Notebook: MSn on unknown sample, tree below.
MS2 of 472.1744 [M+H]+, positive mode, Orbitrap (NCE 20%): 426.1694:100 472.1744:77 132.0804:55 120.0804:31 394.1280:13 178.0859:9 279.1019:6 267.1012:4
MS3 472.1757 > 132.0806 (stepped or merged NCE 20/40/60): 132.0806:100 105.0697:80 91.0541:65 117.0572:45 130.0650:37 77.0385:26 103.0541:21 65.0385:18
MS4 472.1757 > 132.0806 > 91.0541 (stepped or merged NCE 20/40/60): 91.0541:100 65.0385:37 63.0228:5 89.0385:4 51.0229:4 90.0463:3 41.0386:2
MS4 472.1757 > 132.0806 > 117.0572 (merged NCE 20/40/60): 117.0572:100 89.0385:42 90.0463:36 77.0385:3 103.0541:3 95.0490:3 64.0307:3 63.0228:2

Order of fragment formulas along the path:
C28H26NO6+ -(C19H16O6)-> C9H10N+ -(C2H3N)-> C7H7+
C28H26NO6+ -(C19H16O6)-> C9H10N+ -(CH3)-> C8H7N+
1. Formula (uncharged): C28H25NO6
2. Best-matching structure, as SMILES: c1(Cc2ccccc2)c(C)c2ccc(OCC(=O)NC(Cc3ccccc3)C(=O)O)cc2oc1=O
